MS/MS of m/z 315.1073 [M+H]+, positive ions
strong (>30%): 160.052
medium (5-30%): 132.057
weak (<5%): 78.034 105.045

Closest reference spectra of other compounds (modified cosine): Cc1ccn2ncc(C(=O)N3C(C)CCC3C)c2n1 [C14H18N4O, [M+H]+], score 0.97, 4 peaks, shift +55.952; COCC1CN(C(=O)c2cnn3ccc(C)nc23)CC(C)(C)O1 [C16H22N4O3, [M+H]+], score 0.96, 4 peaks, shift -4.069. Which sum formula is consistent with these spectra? C13H13F3N4O2. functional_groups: amide; methoxy; pyrazole; pyrimidine; trifluoromethyl. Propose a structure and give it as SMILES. COC1(C(F)(F)F)CN(C(=O)c2cnn3cc(C)cnc23)C1. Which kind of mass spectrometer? Bruker timsTOF Pro 2. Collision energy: 40 eV.
